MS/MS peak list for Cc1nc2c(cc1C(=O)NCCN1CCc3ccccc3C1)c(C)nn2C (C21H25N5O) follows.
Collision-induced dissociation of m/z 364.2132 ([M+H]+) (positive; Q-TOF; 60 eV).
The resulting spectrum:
up to 5%:
178.098 / 144.056 / 132.069 / 131.061
5 to 30%:
231.125 / 145.065 / 133.077 / 120.057 / 119.061 / 92.050
over 30%:
188.083 / 160.088
